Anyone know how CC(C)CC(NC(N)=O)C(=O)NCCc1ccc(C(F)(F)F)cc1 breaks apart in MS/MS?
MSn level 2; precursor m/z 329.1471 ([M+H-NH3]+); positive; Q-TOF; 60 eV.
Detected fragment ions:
abundant (> 30 %): 133.045 [C9H6F+],133.048,153.050 [C9H7F2+]. less abundant (5–30 %): 91.056,102.046 [C8H6+],123.062,127.035 [C7H5F2+],176.052,198.055. low abundance (≤ 5 %): 77.039,78.046 [C6H6+],91.054 [C7H7+],103.055 [C8H7+],109.046,127.038,145.026 [C7H4F3+].
Collision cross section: 171.7
